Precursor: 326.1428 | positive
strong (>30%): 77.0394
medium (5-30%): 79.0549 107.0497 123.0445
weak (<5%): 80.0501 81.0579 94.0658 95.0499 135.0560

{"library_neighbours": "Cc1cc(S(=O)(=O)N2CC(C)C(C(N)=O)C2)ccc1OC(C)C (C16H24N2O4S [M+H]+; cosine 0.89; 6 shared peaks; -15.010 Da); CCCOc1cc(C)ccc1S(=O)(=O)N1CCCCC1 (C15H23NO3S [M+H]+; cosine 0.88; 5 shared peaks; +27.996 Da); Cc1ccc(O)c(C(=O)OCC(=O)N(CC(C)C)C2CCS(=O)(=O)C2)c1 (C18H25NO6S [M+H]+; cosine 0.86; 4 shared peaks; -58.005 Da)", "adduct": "[M+H]+", "neutral_mass": "325.1348", "formula": "C16H23NO4S", "fragments": "107.0497 C7H7O+; 79.0549 C6H7+; 77.0394 C6H5+", "groups": "alcohol; sulfonamide; benzene ring; piperidine; pyrrolidine", "smiles": "Cc1cc(S(=O)(=O)N2CC3C(CO)C3C2)ccc1OC(C)C", "instrument": "Bruker timsTOF Pro 2", "collision_energy": "60 eV", "ccs": "181.1"}
